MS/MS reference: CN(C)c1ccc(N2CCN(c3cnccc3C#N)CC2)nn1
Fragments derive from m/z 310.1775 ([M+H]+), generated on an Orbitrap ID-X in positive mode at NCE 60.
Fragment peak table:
44.049 | 0.35 <C2H6N+> / 122.071 | 1.00 <C6H8N3+> / 124.087 | 0.38 <C6H10N3+> / 137.082 | 0.54 <C6H9N4+> / 146.071 | 0.41 <C8H8N3+> / 149.082 | 0.20 <C7H9N4+> / 163.098 | 0.34 <C8H11N4+> / 165.114 | 0.73 <C8H13N4+>
